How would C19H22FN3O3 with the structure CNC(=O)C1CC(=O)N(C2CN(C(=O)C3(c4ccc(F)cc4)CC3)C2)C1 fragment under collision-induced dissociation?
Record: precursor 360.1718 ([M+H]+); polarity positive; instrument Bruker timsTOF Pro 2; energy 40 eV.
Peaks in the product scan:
mz,intensity,formula
96.0817,79,C6H10N+
115.0553,168,
126.0557,333,
133.0455,80,C9H6F+
135.0613,999,C9H8F+
140.0717,177,
181.0985,130,
199.1087,412,
CCS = 182.5
